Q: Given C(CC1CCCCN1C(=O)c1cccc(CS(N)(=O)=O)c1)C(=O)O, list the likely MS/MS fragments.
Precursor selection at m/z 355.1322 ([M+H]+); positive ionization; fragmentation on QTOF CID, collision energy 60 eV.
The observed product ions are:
strong [> 30 %] at m/z 90.0466 [C7H6+]	118.0416 [C8H6O+]	89.0389 [C7H5+].
medium [5–30 %] at m/z 198.0228 [C8H8NO3S+]	135.0448.
weak [≤ 5 %] at m/z 77.0389 [C6H5+]	134.0614 [C8H8NO+]	140.1076 [C8H14NO+]	138.0921 [C8H12NO+]	107.0497 [C7H7O+]	106.0656 [C7H8N+]	122.0960 [C8H12N+].
